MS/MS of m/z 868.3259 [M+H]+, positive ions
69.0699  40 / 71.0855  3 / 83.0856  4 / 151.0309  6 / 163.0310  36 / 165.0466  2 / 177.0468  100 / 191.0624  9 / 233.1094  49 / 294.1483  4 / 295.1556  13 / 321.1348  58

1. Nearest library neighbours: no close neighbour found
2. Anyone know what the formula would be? C45H50ClN7O7S
3. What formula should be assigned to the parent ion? C45H51ClN7O7S+
4. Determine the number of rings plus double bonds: 24
5. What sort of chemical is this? Diazinanes / Piperazines
6. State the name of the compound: Venetoclax
7. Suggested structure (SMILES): CC1(C)CCC(CN2CCN(c3ccc(C(=O)NS(=O)(=O)c4ccc(NCC5CCOCC5)c([N+](=O)[O-])c4)c(Oc4cnc5[nH]ccc5c4)c3)CC2)=C(c2ccc(Cl)cc2)C1
8. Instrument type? Orbitrap ID-X
9. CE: NCE 30
